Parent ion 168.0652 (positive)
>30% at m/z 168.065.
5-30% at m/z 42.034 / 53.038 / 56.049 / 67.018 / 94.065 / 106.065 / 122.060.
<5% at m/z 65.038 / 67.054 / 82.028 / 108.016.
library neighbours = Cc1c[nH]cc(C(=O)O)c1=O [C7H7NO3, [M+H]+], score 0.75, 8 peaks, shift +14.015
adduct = [M+H]+
neutral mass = 167.0582
candidate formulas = C6H11F2NS (-0.6 ppm), C8H9NO3 (-1.9 ppm)
formula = C8H9NO3
precursor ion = C8H10NO3+
fragments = 122.060 C7H8NO+, 106.065 C7H8N+, 94.065 C6H8N+
smiles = Cc1cc(=O)c(C(=O)O)cn1C
instrument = Orbitrap ID-X
collision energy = stepped or merged NCE 20/45/60
